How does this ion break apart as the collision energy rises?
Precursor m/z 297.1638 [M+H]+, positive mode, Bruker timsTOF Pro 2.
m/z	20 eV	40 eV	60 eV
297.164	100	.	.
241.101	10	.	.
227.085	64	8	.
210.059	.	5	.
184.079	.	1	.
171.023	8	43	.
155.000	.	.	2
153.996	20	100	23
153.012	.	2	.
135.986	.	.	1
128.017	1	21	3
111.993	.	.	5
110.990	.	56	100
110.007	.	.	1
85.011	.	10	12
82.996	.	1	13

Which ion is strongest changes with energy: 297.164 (C15H25N2O2S+) at the low end, 110.990 (C5H3OS+) at the high end.
Assigned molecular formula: C15H24N2O2S
Compound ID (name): N2-(2,2-dimethylpropyl)-N2-(2-methylpropyl)thiophene-2,5-dicarboxamide
SMILES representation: CC(C)CN(CC(C)(C)C)C(=O)c1ccc(C(N)=O)s1
